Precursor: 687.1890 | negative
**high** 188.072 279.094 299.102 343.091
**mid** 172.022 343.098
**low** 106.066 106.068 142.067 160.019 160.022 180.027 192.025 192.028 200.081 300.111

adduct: [2M-H]-
formula: C15H15F3N2O4
fragments: 299.102 C14H14F3N2O2-, 188.072 C11H10NO2-, 172.022 C7H4F2NO2-
rdbe: 8
smiles: O=C(O)Cc1cccc(NC(=O)C2CC(=O)N(CC(F)(F)F)C2)c1
name: 2-{3-[5-oxo-1-(2,2,2-trifluoroethyl)pyrrolidine-3-amido]phenyl}acetic acid
instrument: Bruker timsTOF Pro 2
collision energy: stepped 20/40/60 eV
ccs: 245.0
